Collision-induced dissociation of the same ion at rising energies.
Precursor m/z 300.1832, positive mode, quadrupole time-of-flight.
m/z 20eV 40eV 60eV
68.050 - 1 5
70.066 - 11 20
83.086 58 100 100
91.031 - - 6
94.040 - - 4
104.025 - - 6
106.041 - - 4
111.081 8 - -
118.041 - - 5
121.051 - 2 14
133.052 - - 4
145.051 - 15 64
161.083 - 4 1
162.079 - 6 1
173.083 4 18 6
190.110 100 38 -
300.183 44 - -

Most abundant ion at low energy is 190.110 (C9H12N5+); at high energy it is 83.086 (C6H11+).
{"adduct": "[M+H]+", "fragments": "190.110 C9H12N5+, 173.083 C9H9N4+, 145.051 C7H5N4+, 121.051 C5H5N4+, 83.086 C6H11+, 70.066 C4H8N+", "formula": "C16H21N5O", "smiles": "N#Cc1cnc(NC2CCN(C(=O)C3CCCCC3)C2)cn1"}
